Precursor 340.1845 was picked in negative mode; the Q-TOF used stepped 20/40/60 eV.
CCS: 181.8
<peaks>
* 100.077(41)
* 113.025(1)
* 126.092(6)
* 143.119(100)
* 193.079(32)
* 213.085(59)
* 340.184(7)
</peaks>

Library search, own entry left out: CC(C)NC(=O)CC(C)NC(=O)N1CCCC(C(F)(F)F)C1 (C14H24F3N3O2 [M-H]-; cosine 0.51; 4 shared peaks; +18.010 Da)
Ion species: [M-H]-
Suggest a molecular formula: C17H25F2N3O2
Which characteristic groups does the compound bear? amide; urea; benzene ring; aryl fluoride
Q: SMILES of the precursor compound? O=C(CC(C)NC(=O)NC(CC)c1cc(F)ccc1F)NC(C)C
